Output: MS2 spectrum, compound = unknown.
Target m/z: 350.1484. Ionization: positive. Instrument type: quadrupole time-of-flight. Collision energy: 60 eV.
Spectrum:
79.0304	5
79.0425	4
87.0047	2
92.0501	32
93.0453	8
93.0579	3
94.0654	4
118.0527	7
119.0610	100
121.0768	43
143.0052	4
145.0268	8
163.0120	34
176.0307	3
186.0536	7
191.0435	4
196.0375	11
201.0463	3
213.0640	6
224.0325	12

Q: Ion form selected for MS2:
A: [M+H]+
Q: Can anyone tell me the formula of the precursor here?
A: C18H19F3N3O+
Q: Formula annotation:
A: C18H18F3N3O
Q: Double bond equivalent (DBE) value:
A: 10
Q: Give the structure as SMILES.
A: CC(C)N(C(=O)c1ccnc(C2CC2)n1)c1cccc(C(F)(F)F)c1
